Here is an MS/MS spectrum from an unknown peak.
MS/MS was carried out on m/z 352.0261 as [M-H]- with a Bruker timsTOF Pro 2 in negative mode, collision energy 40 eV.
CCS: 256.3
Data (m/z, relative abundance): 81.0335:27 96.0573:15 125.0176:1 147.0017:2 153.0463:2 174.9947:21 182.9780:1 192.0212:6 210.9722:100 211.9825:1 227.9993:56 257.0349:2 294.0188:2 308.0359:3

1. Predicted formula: C15H13Cl2N3O3
2. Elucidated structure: Clc1ccc(C2CC2C(=O)Nc2ccn(CC(=O)O)n2)c(Cl)c1
